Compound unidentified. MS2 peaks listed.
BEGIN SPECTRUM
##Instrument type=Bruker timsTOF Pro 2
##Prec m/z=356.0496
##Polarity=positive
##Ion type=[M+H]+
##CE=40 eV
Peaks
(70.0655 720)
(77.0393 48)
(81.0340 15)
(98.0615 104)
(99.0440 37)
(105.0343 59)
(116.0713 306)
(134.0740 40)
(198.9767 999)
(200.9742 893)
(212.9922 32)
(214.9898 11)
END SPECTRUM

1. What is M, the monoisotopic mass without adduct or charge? 355.0419
2. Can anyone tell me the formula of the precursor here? C15H19BrNO4+
3. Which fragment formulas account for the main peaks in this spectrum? 198.9767 C8H8BrO+, 116.0713 C5H10NO2+, 70.0655 C4H8N+
4. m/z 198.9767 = C8H8BrO+
5. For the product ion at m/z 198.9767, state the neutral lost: C7H11NO3
6. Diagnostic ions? 77.0393 = phenyl
7. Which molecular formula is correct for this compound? C15H18BrNO4
8. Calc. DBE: 7
9. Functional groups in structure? carboxylic acid, amide, methoxy, benzene ring, aryl bromide
10. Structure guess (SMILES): COc1ccc(CCC(=O)NC2(C(=O)O)CCC2)cc1Br
